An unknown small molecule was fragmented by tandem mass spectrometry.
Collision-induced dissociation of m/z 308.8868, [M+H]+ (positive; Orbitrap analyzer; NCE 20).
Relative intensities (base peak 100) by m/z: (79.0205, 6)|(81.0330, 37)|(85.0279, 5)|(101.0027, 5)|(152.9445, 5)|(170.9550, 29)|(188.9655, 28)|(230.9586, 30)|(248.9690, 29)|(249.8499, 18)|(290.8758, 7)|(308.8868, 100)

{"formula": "C7H6Br2N2O2", "groups": "lactam, alcohol, aryl bromide", "name": "6,7-dibromo-4-hydroxy-1H,2H,3H,4H-pyrrolo[1,2-a]pyrazin-1-one", "smiles": "C1(=O)NCC(O)n2c1cc(Br)c2Br", "main_family": "Agelasidae"}
